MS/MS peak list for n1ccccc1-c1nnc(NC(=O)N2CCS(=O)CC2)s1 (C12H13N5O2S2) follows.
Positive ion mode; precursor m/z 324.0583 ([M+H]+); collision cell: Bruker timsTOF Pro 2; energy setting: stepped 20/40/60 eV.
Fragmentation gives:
strong [>30%]: 205.019 [C8H5N4OS+]
medium [5-30%]: 78.034 [C5H4N+],105.045,120.048 [C4H10NOS+]
weak [<5%]: 104.037,147.043
